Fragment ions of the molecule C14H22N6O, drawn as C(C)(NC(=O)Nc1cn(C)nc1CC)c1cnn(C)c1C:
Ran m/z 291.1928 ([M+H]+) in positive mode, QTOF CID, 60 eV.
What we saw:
strong (>30%): 97.077 [C5H9N2+] 123.092 [C7H11N2+]
medium (5-30%): 80.050 [C5H6N+] 81.045 [C4H5N2+] 81.058 82.065 95.061 [C5H7N2+] 96.082 97.040 107.025 [C5H3N2O+] 107.061 [C6H7N2+] 108.068 [C6H8N2+] 109.077 [C6H9N2+] 124.051 [C5H6N3O+] 137.058 152.082 [C7H10N3O+]
weak (<5%): 93.045 [C5H5N2+] 96.056 [C4H6N3+] 122.037 [C5H4N3O+] 135.057 [C7H7N2O+]
Collision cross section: 173.8
